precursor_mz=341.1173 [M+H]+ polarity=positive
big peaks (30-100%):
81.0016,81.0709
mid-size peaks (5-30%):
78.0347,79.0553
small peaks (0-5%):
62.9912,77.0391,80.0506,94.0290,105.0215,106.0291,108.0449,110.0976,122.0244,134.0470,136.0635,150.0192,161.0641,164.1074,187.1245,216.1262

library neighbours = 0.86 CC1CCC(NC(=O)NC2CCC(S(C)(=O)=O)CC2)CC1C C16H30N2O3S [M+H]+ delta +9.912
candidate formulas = C15H18ClFN4O2 (-0.6 ppm), C13H14F2N6O3 (+1.4 ppm), C15H20N2O5S (+2.1 ppm), C20H17FO4 (-3.1 ppm), C12H19ClF2N4O3 (-4.0 ppm); 83 CHNOPSFCl formulas within 10 ppm
formula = C15H20N2O5S
precursor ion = C15H21N2O5S+
fragments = 81.0709 C6H9+; 81.0016 CH5O2S+; 79.0553 C6H7+
groups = carboxylic acid, amide, sulfone, pyridine
smiles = CN(C(=O)c1ccc(C(=O)O)nc1)C1CCCCC1S(C)(=O)=O
instrument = Bruker timsTOF Pro 2
collision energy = 60 eV
ccs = 176.6
